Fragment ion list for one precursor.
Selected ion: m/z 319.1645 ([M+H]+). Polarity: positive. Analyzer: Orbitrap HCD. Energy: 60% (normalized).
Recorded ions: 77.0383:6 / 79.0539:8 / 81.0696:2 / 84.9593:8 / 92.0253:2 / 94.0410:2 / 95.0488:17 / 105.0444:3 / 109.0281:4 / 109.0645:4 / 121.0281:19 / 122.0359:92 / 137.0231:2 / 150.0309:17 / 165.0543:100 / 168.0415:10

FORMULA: C17H22N2O4
SMILES: COc1cccc(C(=O)N2CCC3(CC2)CNC(=O)C3)c1OC
